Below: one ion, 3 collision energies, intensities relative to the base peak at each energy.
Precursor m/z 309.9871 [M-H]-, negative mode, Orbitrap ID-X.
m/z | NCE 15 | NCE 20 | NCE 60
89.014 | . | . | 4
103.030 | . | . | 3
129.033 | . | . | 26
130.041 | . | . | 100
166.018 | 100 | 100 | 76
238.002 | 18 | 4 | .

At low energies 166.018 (C7H5ClN3-) dominates the spectrum; 130.041 (C7H4N3-) does so at high energies.
Fragments: 238.002 C9H5ClN3O3-, 166.018 C7H5ClN3-, 130.041 C7H4N3-, 129.033 C7H3N3-
Formula: C11H6ClN3O6
Smiles: OC(=O)C(=O)Nc1cc(C#N)cc(NC(=O)C(=O)O)c1Cl
Name: Lodoxamide
